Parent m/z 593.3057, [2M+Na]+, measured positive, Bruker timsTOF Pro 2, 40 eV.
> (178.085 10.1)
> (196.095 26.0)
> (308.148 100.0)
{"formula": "C14H23NO5", "fragments": "308.148 C14H23NNaO5+; 196.095 C8H15NNaO3+; 178.085 C8H13NNaO2+", "smiles": "CCOC1CC1C(=O)N(CCC(=O)O)CC1CCCO1"}
